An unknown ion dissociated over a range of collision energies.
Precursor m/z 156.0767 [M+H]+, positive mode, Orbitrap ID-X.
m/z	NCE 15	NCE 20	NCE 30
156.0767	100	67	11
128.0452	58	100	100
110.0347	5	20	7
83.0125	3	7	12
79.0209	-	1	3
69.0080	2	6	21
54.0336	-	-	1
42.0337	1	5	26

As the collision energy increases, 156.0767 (C6H10N3O2+) gives way to 128.0452 (C4H6N3O2+) as the dominant ion.
What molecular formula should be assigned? C6H9N3O2. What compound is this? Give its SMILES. CCn1nnc(C)c1C(=O)O.
